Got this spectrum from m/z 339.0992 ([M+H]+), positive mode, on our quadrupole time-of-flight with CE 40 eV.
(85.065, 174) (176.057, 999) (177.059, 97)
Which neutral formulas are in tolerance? C13H17F3N2O3S (+2.1 ppm), C8H13ClF2N10O (-3.3 ppm), C17H20FO2PS (+4.0 ppm); 98 CHNOPSFCl formulas within 10 ppm
Assigned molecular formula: C13H17F3N2O3S
Main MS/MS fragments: 85.065 C5H9O+
DBE: 5
Which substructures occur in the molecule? amide, aniline nitrogen, sulfonamide, benzene ring, trifluoromethyl
Structure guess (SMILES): CC(C)CC(=O)Nc1cc(C(F)(F)F)ccc1NS(C)(=O)=O
